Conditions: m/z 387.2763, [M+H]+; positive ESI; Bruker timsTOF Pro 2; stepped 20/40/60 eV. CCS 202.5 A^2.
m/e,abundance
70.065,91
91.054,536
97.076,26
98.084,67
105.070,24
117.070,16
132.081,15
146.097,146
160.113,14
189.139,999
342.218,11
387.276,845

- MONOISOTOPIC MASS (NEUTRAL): 386.2682
- Which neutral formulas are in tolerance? C22H34N4O2 (+2.2 ppm), C16H36F2N4O4 (-3.7 ppm), C17H35ClN8 (+4.4 ppm), C17H32F2N8 (-7.2 ppm), C18H30N10 (+9.1 ppm); 26 CHNOPSFCl formulas within 10 ppm
- Neutral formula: C22H34N4O2
- Best-matching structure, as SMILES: CCNC(=O)CC1CCCCN1C(=O)CN1CCN(Cc2ccccc2)CC1
- Identity: 2-{1-[2-(4-benzylpiperazin-1-yl)acetyl]piperidin-2-yl}-N-ethylacetamide
